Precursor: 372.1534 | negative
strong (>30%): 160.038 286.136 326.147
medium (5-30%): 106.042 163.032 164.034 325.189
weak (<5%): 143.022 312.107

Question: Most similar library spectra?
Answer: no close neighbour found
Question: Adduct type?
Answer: [M+HCOO]-
Question: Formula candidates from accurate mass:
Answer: C15H31Cl2NS (-0.7 ppm), C16H20F3N3O (-2.0 ppm), C13H21F4N3O2 (-5.5 ppm); 35 CHNOPSFCl formulas within 10 ppm
Question: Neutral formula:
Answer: C16H20F3N3O
Question: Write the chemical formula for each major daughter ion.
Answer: 326.147 C16H19F3N3O-; 286.136 C16H17FN3O-; 160.038 C7H5F3N-
Question: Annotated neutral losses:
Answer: CH2O2 (formic acid from the adduct) to 326.147
Question: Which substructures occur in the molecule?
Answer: amide, primary amine, pyridine, trifluoromethyl
Question: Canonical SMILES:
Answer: NC1CC12CCC(NC(=O)Cc1cnccc1C(F)(F)F)CC2
Question: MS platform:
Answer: Bruker timsTOF Pro 2
Question: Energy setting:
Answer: stepped 20/40/60 eV
Question: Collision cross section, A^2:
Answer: 185.4
